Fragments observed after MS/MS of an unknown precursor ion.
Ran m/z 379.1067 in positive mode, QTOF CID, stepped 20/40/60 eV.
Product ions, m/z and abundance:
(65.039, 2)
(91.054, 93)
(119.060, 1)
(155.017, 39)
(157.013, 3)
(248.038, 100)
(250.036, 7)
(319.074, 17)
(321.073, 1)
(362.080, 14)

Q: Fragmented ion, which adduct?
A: [M+H]+
Q: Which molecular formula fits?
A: C16H18N4O5S
Q: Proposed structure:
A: Cc1ccc(S(=O)(=O)n2ccc(C(=O)NCCC(=O)NC(N)=O)c2)cc1
